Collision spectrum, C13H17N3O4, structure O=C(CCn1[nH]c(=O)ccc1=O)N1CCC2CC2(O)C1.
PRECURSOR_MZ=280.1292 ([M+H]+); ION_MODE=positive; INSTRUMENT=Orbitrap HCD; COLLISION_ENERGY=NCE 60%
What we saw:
strong [30-100%] | 55.0176	113.0342
medium [5-30%] | 43.0177	72.0440	96.0804	97.0644
weak [0-5%] | 56.0492	69.0695	79.0539	84.0440	94.0647	114.0909
